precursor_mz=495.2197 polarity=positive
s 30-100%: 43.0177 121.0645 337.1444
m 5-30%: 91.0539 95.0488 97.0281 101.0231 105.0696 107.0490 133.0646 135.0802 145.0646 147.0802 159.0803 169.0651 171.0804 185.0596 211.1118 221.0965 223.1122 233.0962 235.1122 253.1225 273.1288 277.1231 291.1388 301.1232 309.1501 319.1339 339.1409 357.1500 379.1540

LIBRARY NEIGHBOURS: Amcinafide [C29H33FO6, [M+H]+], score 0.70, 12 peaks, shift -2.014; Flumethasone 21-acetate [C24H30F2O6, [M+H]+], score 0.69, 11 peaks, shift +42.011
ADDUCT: [M+H]+
CANDIDATE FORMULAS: C20H38Cl2F2N2O5 (-0.3 ppm), C26H32F2O7 (+1.6 ppm), C24H37F3O3S2 (-2.4 ppm), C25H27F5N4O (+3.9 ppm), C16H31ClF4N8O3 (-4.0 ppm); 152 CHNOPSFCl formulas within 5 ppm
FORMULA: C26H32F2O7
FRAGMENTS: 337.1444 C18H22FO5+, 319.1339 C18H20FO4+, 291.1388 C17H20FO3+, 121.0645 C8H9O+, 43.0177 C2H3O+
CLASS: Steroids and steroid derivatives / Pregnane steroids
NAME: fluocinonide
SMILES: CC(=O)OCC(=O)C12OC(C)(C)OC1CC1C3CC(F)C4=CC(=O)C=CC4(C)C3(F)C(O)CC12C
INSTRUMENT: Orbitrap ID-X
COLLISION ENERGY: merged NCE 15/20/60
